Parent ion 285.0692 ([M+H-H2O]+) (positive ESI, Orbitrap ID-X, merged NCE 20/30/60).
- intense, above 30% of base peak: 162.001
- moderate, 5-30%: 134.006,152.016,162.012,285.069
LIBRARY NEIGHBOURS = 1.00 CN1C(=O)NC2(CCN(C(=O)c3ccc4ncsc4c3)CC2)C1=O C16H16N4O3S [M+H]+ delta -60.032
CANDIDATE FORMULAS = C15H14N2O3S (-0.1 ppm), C10H17F2O6P (-2.0 ppm), C10H14F4N2O2S (+4.2 ppm); 29 CHNOPSFCl formulas within 5 ppm
FORMULA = C15H14N2O3S
SMILES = CC(O)(CNC(=O)c1ccc2ncsc2c1)c1ccco1
